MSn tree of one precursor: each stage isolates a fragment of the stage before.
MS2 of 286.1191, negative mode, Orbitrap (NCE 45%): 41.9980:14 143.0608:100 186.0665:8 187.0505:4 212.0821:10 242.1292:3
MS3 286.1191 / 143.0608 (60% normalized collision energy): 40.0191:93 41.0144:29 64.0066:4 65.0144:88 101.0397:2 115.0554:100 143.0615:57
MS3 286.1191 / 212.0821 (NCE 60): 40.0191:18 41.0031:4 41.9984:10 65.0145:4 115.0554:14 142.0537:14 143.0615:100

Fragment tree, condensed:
C15H16N3O3-, minus C6H9NO3 gives C9H7N2-
C15H16N3O3-, minus C3H6O2 gives C12H10N3O-
Ionized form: [M-H]-
Molecular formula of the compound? C15H17N3O3
Which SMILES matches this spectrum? O=C(O)CCCCNC(=O)c1ccc(-c2ccn[nH]2)cc1
